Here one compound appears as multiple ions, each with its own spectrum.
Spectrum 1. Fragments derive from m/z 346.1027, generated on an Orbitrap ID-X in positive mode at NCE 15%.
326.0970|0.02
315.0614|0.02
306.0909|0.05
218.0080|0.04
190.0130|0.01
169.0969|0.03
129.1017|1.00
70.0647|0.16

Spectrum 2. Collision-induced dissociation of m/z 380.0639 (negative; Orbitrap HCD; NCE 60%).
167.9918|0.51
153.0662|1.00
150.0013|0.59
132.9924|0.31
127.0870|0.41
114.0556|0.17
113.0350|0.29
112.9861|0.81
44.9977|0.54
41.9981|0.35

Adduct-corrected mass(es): 345.0954 from 346.1027 as [M+H]+, 345.0945 from 380.0639 as [M+Cl]-.
Q: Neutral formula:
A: C14H17F2N3O3S
Q: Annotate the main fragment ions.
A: from the [M+H]+ precursor, 306.0909 C14H16N3O3S+; 218.0080 C8H6F2NO2S+; 169.0969 C8H13N2O2+; 129.1017 C6H13N2O+; 70.0647 C4H8N+
Q: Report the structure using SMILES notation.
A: N(C)C(=O)C1CCCN1C(=O)CNC(=O)c1ccsc1C(F)F
